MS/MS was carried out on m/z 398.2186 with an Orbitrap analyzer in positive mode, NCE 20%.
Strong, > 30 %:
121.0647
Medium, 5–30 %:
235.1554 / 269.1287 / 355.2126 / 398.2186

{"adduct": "[M+H]+", "candidate_formulas": "C21H27N5O3 (-0.2 ppm), C19H29F2N5S (+0.4 ppm), C13H31N7O5S (+1.5 ppm); 27 CHNOPSFCl formulas within 5 ppm", "formula": "C21H27N5O3", "smiles": "COc1ccc(CNC(=O)N2CCN(C(=O)c3cc4n(n3)CCCC4)CC2)cc1"}
